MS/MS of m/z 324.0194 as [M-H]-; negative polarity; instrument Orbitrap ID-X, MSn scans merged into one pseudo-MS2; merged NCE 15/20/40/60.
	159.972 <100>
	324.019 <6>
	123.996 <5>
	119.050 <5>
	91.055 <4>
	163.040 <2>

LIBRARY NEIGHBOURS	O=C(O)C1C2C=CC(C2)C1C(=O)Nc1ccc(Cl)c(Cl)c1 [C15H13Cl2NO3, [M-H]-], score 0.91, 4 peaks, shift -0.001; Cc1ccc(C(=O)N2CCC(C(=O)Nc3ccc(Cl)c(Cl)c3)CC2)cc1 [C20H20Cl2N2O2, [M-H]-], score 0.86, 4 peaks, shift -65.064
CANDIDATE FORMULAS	C15H13Cl2NO3 (-1.8 ppm), C8H13Cl2N7OS (-3.9 ppm), C11H8FN5O4S (-4.4 ppm); 43 CHNOPSFCl formulas within 5 ppm
FORMULA	C15H13Cl2NO3
GROUPS	carboxylic acid, amide, benzene ring, aryl chloride
SMILES	O=C(O)C1C2C=CC(C2)C1C(=O)Nc1cc(Cl)ccc1Cl
